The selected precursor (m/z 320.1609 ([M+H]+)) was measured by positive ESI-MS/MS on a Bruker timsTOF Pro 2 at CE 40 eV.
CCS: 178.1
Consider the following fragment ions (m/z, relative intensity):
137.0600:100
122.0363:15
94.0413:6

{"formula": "C16H21N3O4", "smiles": "COc1ccc(CN(C)C(=O)CCCc2nc(C)no2)cc1O"}
